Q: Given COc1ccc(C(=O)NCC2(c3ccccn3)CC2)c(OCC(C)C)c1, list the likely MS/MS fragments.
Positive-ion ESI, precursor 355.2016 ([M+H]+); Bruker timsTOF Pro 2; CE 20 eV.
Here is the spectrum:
207.103 100
355.203 85
149.061 6
151.040 5
179.107 3
132.082 2
Ion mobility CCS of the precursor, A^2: 188.5
